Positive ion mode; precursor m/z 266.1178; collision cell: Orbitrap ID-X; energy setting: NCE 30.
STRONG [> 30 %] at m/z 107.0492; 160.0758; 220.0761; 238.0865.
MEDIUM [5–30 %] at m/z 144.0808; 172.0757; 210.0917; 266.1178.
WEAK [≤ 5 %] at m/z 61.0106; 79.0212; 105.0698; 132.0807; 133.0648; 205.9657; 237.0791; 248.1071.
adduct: [M+H]+
formula: C17H15NO2
smiles: C(=C1C(=O)Nc2ccccc21)c1ccccc1OCC
